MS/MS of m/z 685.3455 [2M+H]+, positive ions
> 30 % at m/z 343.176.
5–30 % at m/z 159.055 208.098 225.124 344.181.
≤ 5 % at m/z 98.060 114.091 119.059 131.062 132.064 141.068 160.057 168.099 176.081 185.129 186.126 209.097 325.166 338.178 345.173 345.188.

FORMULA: C18H22N4O3
FRAGMENTS: 343.176 C18H23N4O3+; 225.124 C11H17N2O3+; 159.055 C9H7N2O+
RDBE: 10
GROUPS: amide; lactam; benzene ring; imidazole
SMILES: C1CCC(C2NC(=O)CCC2NC(=O)Cn2cnc3ccccc32)O1
INSTRUMENT: Bruker timsTOF Pro 2
COLLISION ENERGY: 60 eV
CCS: 250.0
